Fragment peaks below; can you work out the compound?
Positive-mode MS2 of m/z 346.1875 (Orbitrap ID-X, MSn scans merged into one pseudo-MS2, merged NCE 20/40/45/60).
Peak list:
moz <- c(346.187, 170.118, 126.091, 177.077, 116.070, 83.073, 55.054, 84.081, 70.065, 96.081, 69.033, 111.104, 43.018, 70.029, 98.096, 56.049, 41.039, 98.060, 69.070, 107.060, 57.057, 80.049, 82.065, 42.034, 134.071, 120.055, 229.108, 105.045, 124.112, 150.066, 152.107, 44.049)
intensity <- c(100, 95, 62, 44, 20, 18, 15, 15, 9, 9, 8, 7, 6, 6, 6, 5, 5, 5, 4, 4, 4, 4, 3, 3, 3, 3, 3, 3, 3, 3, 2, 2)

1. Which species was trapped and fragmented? [M+H]+
2. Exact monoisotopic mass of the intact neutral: 345.1801
3. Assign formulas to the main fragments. 177.077 C8H9N4O+; 170.118 C9H16NO2+; 126.091 C7H12NO+; 116.070 C5H10NO2+; 83.073 C5H9N+
4. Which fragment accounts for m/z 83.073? C5H9N+
5. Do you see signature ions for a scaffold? 84.081 = tetrahydropyridinium (piperidine type)
6. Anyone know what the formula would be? C17H23N5O3
7. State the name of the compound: 4-(4-{[5-(1-methyl-1H-pyrazol-4-yl)pyrimidin-2-yl]oxy}piperidin-1-yl)oxolan-3-ol
8. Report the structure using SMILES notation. Cn1cc(-c2cnc(OC3CCN(C4COCC4O)CC3)nc2)cn1
